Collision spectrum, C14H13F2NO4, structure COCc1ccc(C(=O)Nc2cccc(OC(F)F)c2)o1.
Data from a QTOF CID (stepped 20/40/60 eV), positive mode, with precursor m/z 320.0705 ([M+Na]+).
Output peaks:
big peaks (>30%): 320.072 [C14H13F2NNaO4+]	300.064 [C14H12FNNaO4+]
mid-size peaks (5-30%): 301.072 [C14H13FNNaO4+]	220.036 [C12H7NNaO2+]	161.019	105.034 [C7H5O+]	77.039 [C6H5+]
small peaks (<5%): 220.040	162.014	161.025	137.099
